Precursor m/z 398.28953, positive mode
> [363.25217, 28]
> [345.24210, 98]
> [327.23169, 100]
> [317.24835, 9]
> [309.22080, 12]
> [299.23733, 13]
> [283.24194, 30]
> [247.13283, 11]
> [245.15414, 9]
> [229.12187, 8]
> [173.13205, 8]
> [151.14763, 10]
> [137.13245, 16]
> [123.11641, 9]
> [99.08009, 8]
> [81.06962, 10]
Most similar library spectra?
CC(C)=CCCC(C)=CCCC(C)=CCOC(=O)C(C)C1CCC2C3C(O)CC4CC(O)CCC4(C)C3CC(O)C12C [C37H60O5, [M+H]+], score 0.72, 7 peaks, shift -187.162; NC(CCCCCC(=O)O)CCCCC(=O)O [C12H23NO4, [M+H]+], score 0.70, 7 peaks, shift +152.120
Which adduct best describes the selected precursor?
[M+NH4]+
Composition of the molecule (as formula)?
C22H36O5
Unsaturation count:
5
Structure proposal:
CCCCC(C)CC(O)C=CC1C(O)CC(=O)C1CCCCC=CC(=O)O
State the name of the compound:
Limaprost
Instrument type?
Orbitrap ID-X
Which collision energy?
15% (normalized)
